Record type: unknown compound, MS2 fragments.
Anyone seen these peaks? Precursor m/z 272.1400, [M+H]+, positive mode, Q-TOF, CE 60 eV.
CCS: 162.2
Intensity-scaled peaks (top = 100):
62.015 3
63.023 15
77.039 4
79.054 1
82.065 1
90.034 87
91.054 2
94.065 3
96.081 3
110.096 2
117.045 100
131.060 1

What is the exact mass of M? 271.1321
Elemental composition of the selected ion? C15H18N3O2+
Formula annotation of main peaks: 117.045 C7H5N2+; 90.034 C6H4N+; 63.023 C5H3+
Peak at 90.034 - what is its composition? C6H4N+
To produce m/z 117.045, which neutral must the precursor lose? C8H13NO2
Based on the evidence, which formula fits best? C15H17N3O2
Q: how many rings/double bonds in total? 9
Functional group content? amide; nitrile; pyridine; piperidine
Please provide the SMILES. Cc1nc(C(=O)N2CCCC3COCC32)ccc1C#N
